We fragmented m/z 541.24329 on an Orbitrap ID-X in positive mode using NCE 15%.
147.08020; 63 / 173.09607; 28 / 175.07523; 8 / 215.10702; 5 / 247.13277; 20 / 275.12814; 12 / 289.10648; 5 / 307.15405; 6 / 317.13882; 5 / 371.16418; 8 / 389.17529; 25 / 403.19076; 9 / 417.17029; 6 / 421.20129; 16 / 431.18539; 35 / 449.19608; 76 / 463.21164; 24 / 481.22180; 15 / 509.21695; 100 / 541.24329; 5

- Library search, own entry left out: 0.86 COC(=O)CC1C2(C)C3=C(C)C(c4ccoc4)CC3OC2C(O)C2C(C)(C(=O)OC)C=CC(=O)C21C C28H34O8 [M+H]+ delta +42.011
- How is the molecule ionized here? [M+H]+
- Possible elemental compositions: C26H47Cl2O3PS (-0.1 ppm), C30H36O9 (+0.1 ppm), C23H45Cl2F2O5P (+1.9 ppm), C20H33F4N8O3P (+2.0 ppm), C26H38ClFN4O3S (+4.2 ppm); 203 CHNOPSFCl formulas within 5 ppm
- Which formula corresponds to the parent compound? C30H36O9
- Give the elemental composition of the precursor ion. C30H37O9+
- Assign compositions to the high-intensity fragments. 509.21695 C29H33O8+; 463.21164 C28H31O6+; 449.19608 C27H29O6+; 431.18539 C27H27O5+; 389.17529 C25H25O4+; 247.13277 C15H19O3+; 173.09607 C12H13O+; 147.08020 C10H11O+
- Which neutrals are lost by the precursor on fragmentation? CH4O (methanol) to 509.21695
- What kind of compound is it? Prenol lipids / Triterpenoids
- Biosynthetic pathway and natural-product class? Terpenoids > Triterpenoids > Limonoids
- Output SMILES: COC(=O)CC1C2(C)C3=C(C)C(c4ccoc4)CC3OC2C(OC(C)=O)C2C(C)(C(=O)OC)C=CC(=O)C21C
- Molecule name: Nimbin
